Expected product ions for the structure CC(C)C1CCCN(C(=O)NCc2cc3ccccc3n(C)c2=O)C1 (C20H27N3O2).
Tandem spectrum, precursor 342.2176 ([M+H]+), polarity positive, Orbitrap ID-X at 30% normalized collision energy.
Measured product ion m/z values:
- above 30% of base peak: 128.143 [C8H18N+] 172.075 [C11H10NO+]
- 5-30%: 215.081 [C12H11N2O2+]
- below 5%: 154.122 [C9H16NO+]
